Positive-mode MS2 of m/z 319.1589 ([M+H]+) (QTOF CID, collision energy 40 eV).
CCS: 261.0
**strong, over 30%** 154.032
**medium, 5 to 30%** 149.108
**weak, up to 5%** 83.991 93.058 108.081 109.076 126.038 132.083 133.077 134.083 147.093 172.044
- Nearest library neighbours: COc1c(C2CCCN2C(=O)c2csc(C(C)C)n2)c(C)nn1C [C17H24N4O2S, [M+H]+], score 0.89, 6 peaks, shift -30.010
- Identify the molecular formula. C16H22N4OS
- Proposed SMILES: O=C(c1csc(C(C)C)n1)N1CCCC1c1cn(C)nc1C
- Name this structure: 4-[2-(1,3-dimethyl-1H-pyrazol-4-yl)pyrrolidine-1-carbonyl]-2-(propan-2-yl)-1,3-thiazole
